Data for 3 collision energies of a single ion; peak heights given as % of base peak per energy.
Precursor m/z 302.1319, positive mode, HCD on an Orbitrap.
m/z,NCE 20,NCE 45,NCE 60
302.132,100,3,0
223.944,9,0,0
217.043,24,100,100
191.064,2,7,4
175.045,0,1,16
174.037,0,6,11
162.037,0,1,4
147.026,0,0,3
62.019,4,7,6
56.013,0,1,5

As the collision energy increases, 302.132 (C16H20N3OS+) gives way to 217.043 (C11H9N2OS+) as the dominant ion.
Adduct: [M+H]+
Fragments: 217.043 C11H9N2OS+, 175.045 C10H9NS+, 174.037 C10H8NS+
Formula: C16H19N3OS
Smiles: O=C(NCc1cncc(-c2cccs2)c1)NC1CCCC1
